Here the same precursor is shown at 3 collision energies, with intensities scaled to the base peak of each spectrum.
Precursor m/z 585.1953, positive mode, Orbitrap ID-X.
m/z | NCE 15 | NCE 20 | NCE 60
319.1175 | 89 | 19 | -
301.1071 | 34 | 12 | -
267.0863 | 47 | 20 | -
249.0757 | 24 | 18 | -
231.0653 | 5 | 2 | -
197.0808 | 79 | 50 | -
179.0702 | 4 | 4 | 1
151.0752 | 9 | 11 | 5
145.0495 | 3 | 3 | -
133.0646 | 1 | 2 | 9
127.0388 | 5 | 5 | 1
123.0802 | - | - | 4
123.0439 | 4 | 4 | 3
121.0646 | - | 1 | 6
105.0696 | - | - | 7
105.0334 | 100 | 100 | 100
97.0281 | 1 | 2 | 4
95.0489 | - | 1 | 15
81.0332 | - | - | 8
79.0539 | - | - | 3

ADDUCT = [M+H]+
FRAGMENTS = 319.1175 C17H19O6+; 301.1071 C17H17O5+; 267.0863 C13H15O6+; 249.0757 C13H13O5+; 197.0808 C10H13O4+; 151.0752 C9H11O2+; 105.0334 C7H5O+; 95.0489 C6H7O+
FORMULA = C30H32O12
NAME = Benzoylalbiflorin
SMILES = CC12CC(O)C3CC1(OC1OC(COC(=O)c4ccccc4)C(O)C(O)C1O)C3(COC(=O)c1ccccc1)C(=O)O2
